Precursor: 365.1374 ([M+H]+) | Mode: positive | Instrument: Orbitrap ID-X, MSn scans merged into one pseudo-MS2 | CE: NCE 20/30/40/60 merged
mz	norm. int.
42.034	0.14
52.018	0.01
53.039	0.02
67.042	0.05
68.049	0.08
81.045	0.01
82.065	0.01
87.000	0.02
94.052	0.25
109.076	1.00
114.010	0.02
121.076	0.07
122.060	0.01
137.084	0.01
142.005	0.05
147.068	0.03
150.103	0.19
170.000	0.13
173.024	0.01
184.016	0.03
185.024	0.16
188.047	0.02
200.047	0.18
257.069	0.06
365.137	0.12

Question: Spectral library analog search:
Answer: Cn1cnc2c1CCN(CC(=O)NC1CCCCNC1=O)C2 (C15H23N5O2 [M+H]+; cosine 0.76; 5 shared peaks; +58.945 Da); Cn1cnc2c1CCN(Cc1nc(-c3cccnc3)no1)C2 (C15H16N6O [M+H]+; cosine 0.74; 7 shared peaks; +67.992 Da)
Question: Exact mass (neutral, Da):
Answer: 364.1302
Question: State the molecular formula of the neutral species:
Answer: C17H21ClN4O3
Question: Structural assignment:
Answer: COc1cc(OC)c(NC(=O)CN2CCc3c(ncn3C)C2)cc1Cl
